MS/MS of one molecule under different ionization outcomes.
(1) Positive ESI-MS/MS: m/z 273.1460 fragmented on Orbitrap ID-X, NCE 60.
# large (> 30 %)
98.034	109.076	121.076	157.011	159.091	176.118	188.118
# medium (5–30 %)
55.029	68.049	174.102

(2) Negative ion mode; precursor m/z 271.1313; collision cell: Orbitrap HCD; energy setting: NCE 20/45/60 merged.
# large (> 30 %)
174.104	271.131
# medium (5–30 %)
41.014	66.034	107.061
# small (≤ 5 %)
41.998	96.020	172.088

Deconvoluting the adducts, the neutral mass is 272.1387 from 273.1460 as [M+H]+; 272.1386 from 271.1313 as [M-H]-.
1. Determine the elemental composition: C13H16N6O
2. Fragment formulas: from the [M+H]+ precursor, 188.118 C11H14N3+, 176.118 C10H14N3+, 159.091 C10H11N2+, 121.076 C7H9N2+, 98.034 C3H4N3O+
3. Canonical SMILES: O=c1[nH]nc(CNc2nc(C3CC3)nc3c2CCC3)[nH]1
